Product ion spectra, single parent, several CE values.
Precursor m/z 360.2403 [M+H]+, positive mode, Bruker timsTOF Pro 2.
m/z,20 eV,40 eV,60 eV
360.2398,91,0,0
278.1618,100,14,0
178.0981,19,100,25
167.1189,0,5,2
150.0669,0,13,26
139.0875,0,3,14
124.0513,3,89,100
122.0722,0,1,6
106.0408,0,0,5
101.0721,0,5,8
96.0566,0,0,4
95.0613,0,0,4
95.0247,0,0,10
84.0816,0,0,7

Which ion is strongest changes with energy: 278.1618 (C13H20N5O2+) at the low end, 124.0513 (C5H6N3O+) at the high end.
FORMULA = C19H29N5O2
SMILES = O(c1cncc(N2CCC(N3CCCNC3=O)CC2)n1)C1CCCCC1
